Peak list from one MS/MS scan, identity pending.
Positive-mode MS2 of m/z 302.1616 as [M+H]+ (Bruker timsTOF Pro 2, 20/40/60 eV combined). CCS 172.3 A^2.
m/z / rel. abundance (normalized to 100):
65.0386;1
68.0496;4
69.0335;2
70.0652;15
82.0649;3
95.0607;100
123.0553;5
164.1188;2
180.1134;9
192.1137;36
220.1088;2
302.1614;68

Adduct [M+H]+ -> M = 302.1616 - 1.0073 = 301.1543 Da
Accurate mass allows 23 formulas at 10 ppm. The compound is C15H19N5O2 (+1.5 ppm, 9 rings plus double bonds).
Which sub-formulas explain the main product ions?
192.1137 C10H14N3O+, loss of C5H6N2O
180.1134 C9H14N3O+, loss of C6H6N2O
123.0553 C6H7N2O+, loss of C9H13N3O
95.0607 C5H7N2+, loss of C10H13N3O2
70.0652 C4H8N+, loss of C11H12N4O2; pyrrolinium (proline/pyrrolidine immonium)
So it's Cc1cnn(CC(=O)N2CCCC2c2noc(C3CC3)n2)c1, which fits C15H19N5O2.
